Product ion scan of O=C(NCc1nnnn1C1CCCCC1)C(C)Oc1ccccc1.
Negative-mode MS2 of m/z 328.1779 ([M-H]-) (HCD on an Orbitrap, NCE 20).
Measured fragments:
| m/z | rel. int. | ion |
|---|---|---|
| 41.9980 | 3 | CNO- |
| 42.0092 | 6 |  |
| 93.0339 | 19 | C6H5O- |
| 123.0920 | 100 |  |
| 134.0603 | 2 | C8H8NO- |
| 174.0776 | 3 | C8H8N5- |
| 191.1181 | 3 |  |
| 234.1349 | 11 | C11H16N5O- |
| 256.1557 | 76 | C14H18N5- |
| 285.1598 | 35 |  |
| 328.1768 | 44 | C17H22N5O2- |
